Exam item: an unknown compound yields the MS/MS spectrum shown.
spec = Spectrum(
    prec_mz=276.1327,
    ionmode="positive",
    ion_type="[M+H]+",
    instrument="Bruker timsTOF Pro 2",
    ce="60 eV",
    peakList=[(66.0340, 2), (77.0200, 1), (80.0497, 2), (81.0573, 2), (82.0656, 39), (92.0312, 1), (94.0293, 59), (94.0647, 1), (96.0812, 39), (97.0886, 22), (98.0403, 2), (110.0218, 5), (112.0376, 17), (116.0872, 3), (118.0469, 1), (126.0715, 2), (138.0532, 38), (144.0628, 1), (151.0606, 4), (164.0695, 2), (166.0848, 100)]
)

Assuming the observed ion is [M+H]+, M is 276.1327 - 1.0073 = 275.1254 Da.
Accurate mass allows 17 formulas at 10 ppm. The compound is C12H16F3N3O (+3.2 ppm, 5 rings plus double bonds).
Main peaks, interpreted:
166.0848 C7H11F3N+, loss of C5H6N2O
151.0606 C6H8F3N+, loss of C6H9N2O
138.0532 C5H7F3N+, loss of C7H10N2O
112.0376 C3H5F3N+, loss of C9H12N2O
110.0218 C3H3F3N+, loss of C9H14N2O
97.0886 C6H11N+, loss of C6H6F3N2O
96.0812 C6H10N+, loss of C6H7F3N2O
94.0293 C5H4NO+, loss of C7H13F3N2
82.0656 C5H8N+, loss of C7H9F3N2O
Interpreted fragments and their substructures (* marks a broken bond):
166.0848 *C1CCC(C(F)(F)F)N(C)C1
151.0606 *C1CCC(C(F)(F)F)N(*)C1
112.0376 *C(N(*)C)C(F)(F)F
110.0218 *C(N(*)C)C(F)(F)F
Verdict: N-[1-methyl-6-(trifluoromethyl)piperidin-3-yl]-1H-pyrrole-2-carboxamide, formula C12H16F3N3O, SMILES CN1CC(NC(=O)c2ccc[nH]2)CCC1C(F)(F)F.
